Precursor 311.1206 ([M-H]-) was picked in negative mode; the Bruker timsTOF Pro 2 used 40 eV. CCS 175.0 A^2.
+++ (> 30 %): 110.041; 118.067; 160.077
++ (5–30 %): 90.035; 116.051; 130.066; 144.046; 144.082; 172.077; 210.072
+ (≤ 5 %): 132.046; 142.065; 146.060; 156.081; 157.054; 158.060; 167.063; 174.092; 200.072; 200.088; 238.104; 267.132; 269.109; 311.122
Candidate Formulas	C13H20F4N2S (-1.5 ppm), C18H17FN2O2 (+1.5 ppm), C13H18ClFN6 (+4.2 ppm); 39 CHNOPSFCl formulas within 10 ppm
Formula	C18H17FN2O2
Rdbe	11
Name	N-(3-fluorophenyl)-2-(2-oxo-2,3,4,5-tetrahydro-1H-1-benzazepin-1-yl)acetamide
Smiles	O=C(CN1C(=O)CCCc2ccccc21)Nc1cccc(F)c1
